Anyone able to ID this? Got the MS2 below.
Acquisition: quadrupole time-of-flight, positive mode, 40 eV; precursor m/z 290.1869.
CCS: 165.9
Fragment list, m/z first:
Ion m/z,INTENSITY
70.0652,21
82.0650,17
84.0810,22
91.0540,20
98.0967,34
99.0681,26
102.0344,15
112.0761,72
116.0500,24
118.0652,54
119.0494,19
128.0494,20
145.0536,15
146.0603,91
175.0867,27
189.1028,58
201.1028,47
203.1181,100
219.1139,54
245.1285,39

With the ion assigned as [M+H]+, the free molecule has mass 290.1869 - 1.0073 = 289.1796.
Accurate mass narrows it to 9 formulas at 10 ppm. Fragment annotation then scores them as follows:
C13H24FN3O3 -1.9 ppm, 39%
C16H23N3O2 +2.1 ppm, 98%
C11H24ClN7 +5.0 ppm, 63%
C9H20FN9O +7.4 ppm, 62%
C16H23N3O2 was retained as the molecular formula: +2.1 ppm, RDBE 7, best fragment agreement.
With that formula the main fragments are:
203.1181 C12H15N2O+, loss of morpholine (C4H9NO)
189.1028 C11H13N2O+, loss of C5H11NO
146.0603 C9H8NO+, loss of C7H16N2O
118.0652 C8H8N+, loss of C8H16N2O2
112.0761 C6H10NO+, loss of C10H14N2O
The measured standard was 4-(2-{2-[(dimethylamino)methyl]morpholin-4-yl}ethoxy)benzonitrile (C16H23N3O2), SMILES CN(C)CC1CN(CCOc2ccc(C#N)cc2)CCO1.
Stereoisomers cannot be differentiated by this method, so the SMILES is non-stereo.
